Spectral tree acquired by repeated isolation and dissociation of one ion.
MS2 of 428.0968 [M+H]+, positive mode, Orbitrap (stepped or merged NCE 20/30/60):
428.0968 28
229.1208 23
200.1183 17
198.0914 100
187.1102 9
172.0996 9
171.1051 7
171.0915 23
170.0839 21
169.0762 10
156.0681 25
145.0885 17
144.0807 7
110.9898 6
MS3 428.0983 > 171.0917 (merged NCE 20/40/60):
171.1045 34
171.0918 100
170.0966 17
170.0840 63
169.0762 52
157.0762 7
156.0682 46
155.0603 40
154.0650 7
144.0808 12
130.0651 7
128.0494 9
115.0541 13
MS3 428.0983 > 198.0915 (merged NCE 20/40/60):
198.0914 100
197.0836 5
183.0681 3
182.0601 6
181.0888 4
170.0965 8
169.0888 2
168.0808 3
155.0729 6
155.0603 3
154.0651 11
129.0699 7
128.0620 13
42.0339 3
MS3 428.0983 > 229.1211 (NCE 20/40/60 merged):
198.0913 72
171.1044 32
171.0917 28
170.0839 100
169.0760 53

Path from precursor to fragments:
C21H23BrN3O2+ -(C10H12BrNO2)-> C11H11N2+
C21H23BrN3O2+ -(C8H8BrO)-> C13H15N3O+
{"formula": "C21H22BrN3O2", "smiles": "Cc1cc(Br)cc(C)c1OCC(=O)NN=Cc1c(C)n(C)c2ccccc12"}
